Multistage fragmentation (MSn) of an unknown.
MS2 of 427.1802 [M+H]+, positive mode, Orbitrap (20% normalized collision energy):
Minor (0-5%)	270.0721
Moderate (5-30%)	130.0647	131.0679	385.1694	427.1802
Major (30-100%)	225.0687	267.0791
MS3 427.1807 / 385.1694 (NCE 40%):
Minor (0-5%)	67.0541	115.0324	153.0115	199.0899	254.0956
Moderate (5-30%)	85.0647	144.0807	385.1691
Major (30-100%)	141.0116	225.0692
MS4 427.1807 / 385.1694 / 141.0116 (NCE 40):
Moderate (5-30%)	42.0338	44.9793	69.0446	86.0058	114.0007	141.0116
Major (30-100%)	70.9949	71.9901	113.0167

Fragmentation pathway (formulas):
C22H27N4O3S+, minus C2H2O gives C20H25N4O2S+, minus C15H20N2O gives C5H5N2OS+
Give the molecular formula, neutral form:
C22H26N4O3S
Annotation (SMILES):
CC(=O)N(CC1CCCO1)c1nc(C)c(C(=O)NCCc2c[nH]c3ccccc23)s1
